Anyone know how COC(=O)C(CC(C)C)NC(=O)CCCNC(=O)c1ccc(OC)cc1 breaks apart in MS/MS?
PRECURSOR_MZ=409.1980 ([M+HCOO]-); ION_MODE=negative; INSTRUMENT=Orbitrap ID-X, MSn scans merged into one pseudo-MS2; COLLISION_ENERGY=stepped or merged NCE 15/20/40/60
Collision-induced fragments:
Large (over 30%) | 41.998 [CNO-]; 44.998 [CHO2-]; 124.113 [C8H14N-]; 150.055 [C8H8NO2-]; 331.164 [C18H23N2O4-]
Medium (5 to 30%) | 66.035 [C4H4N-]; 82.066 [C5H8N-]; 179.118 [C10H15N2O-]; 202.086 [C12H12NO2-]; 287.175 [C17H23N2O2-]; 363.190 [C19H27N2O5-]
Small (up to 5%) | 93.034 [C6H5O-]; 120.021 [C7H4O2-]; 151.039 [C8H7O3-]; 151.087; 151.123 [C9H15N2-]; 176.071 [C10H10NO2-]; 180.102 [C10H14NO2-]; 186.055 [C11H8NO2-]; 203.118 [C12H15N2O-]
